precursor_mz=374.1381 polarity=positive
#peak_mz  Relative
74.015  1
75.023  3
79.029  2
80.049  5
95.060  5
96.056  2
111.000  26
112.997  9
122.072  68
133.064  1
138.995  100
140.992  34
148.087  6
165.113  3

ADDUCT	[M+H]+
CANDIDATE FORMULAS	C18H20ClN5O2 (+0.7 ppm), C14H28ClNO6S (-4.7 ppm), C10H21F2N7O4S (-9.5 ppm); 91 CHNOPSFCl formulas within 10 ppm
FORMULA	C18H20ClN5O2
NAME	2-chloro-N-{1-oxo-1-[4-(pyrimidin-2-yl)piperazin-1-yl]propan-2-yl}benzamide
SMILES	CC(NC(=O)c1ccccc1Cl)C(=O)N1CCN(c2ncccn2)CC1
INSTRUMENT	Bruker timsTOF Pro 2
COLLISION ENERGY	60 eV
CCS	177.9
